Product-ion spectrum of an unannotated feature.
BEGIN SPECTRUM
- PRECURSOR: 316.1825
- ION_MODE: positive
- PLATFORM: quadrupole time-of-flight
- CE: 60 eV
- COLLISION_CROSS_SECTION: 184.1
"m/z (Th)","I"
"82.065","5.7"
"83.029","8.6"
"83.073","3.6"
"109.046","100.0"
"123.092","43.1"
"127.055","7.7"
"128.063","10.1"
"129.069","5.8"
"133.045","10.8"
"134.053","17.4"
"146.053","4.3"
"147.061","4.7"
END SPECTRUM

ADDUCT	[M+H]+
DIAGNOSTIC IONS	109.046 = fluorobenzyl
FORMULA	C18H22FN3O
RDBE	9
GROUPS	amide, benzene ring, pyrazole, aryl fluoride
SMILES	C1CC1C(NC(=O)C(C)c1c(C)n[nH]c1C)c1ccc(F)cc1
